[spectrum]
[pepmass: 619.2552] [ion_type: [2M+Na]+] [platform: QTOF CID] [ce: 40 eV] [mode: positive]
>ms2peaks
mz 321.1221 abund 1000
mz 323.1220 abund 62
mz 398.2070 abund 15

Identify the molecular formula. C17H18N2O3. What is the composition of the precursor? C34H36N4NaO6+. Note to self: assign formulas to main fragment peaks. 321.1221 C17H18N2NaO3+. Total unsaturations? 10.
